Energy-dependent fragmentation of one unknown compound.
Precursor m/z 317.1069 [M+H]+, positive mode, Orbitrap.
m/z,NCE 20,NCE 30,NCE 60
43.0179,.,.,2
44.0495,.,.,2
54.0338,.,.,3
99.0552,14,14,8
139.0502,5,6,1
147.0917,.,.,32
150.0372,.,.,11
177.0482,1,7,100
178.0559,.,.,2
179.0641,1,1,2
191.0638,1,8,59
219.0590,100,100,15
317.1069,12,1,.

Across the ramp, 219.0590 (C11H11N2OS+) is the base peak at the low end and 177.0482 (C9H9N2S+) at the high end.
Neutral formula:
C15H16N4O2S
Molecular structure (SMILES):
Cc1cc(NC(=O)CSc2nc3cc(C)c(C)cc3[nH]2)no1
